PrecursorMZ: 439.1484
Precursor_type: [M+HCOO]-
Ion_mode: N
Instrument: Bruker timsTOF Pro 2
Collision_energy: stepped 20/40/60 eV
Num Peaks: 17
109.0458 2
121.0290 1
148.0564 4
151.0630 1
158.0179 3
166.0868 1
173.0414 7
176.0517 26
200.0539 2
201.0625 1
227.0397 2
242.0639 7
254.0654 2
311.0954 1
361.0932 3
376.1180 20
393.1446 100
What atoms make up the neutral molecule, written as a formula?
C20H21F3N2O3
Major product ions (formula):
393.1446 C20H20F3N2O3-; 376.1180 C20H17F3NO3-; 176.0517 C10H7FNO-
Substructure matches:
methoxy, urea, benzene ring, aryl fluoride
Proposed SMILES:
COc1cc(CN(C)C(=O)NC2CC2c2ccc(F)cc2)ccc1OC(F)F
